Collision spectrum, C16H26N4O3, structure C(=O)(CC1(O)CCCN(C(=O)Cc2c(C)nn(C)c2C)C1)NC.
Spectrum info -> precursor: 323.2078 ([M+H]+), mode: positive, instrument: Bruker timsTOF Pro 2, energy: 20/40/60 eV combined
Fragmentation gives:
peak      m/z       rel. int. ion
---------------------------------------
1         82.0656   3         C5H8N+
2         96.0812   20        C6H10N+
3         123.0921  100       C7H11N2+
4         124.0910  8
5         151.0870  4         C8H11N2O+
6         155.1181  22        C8H15N2O+
7         169.0974  3         C8H13N2O2+
8         173.1288  6         C8H17N2O2+
9         250.1554  4         C13H20N3O2+
10        305.1974  12        C16H25N4O2+
11        323.2081  42        C16H27N4O3+
CCS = 180.0
